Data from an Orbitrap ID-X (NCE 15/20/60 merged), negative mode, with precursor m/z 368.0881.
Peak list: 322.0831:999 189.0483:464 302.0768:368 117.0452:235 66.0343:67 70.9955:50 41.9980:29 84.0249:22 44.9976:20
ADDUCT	[M+HCOO]-
FORMULA	C15H15F2N3OS
SMILES	Cc1csc(-c2ccc(NC(=O)N3CCC(F)(F)C3)cc2)n1
